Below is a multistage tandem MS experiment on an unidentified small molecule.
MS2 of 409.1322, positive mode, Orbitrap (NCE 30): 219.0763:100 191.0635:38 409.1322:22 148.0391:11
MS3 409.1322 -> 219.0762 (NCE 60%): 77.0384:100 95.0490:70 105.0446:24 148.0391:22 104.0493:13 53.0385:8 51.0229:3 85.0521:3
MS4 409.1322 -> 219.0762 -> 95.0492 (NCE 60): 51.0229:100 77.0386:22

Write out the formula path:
C21H21N4O3S+ -(C10H10N2S)-> C11H11N2O3+
1. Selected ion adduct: [M+H]+
2. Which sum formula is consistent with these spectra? C21H20N4O3S
3. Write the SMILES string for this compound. O=C(Cn1c(=O)oc2ccccc21)NCCn1nc(-c2cccs2)cc1C1CC1
